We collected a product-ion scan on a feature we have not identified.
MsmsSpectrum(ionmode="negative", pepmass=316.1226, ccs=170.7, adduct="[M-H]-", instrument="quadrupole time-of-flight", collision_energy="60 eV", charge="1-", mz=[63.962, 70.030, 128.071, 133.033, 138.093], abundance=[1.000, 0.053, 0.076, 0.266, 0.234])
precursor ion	C14H22NO5S-
formula	C14H23NO5S
rdbe	4
groups	carboxylic acid; amide; sulfone; piperidine
smiles	O=C(O)C1CCCN(C(=O)CCS(=O)(=O)C2CCCC2)C1
